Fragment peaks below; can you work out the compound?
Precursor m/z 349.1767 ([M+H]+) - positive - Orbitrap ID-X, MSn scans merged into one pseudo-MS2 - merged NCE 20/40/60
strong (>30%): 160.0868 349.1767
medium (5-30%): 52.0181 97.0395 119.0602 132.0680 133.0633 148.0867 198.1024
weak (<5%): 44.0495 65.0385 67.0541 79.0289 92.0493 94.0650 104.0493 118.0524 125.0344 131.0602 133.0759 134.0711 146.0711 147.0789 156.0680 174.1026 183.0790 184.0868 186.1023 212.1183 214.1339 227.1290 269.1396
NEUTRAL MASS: 348.1699
PRECURSOR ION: C19H21N6O+
FRAGMENTS: 198.1024 C12H12N3+; 160.0868 C9H10N3+; 148.0867 C8H10N3+
FORMULA: C19H20N6O
RDBE: 13
GROUPS: amide; benzene ring; pyrrolidine; imidazole
SMILES: Cn1c(N2CC3CN(C(=O)c4cnccn4)CC3C2)nc2ccccc21
